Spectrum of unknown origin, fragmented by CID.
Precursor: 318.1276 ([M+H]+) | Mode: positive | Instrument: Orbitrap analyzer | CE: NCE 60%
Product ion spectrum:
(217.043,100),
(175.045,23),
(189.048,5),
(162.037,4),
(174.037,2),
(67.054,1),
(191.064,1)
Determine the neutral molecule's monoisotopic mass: 317.1198. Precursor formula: C16H20N3O2S+. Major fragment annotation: 217.043 C11H9N2OS+, 189.048 C10H9N2S+, 175.045 C10H9NS+, 162.037 C9H8NS+. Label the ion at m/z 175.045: C10H9NS+. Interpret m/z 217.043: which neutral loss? C5H11NO. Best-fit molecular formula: C16H19N3O2S. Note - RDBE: 9. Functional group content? urea; pyridine; thiophene. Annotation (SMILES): C1CC(NC(=O)NCc2ccnc(-c3cccs3)c2)CCO1.
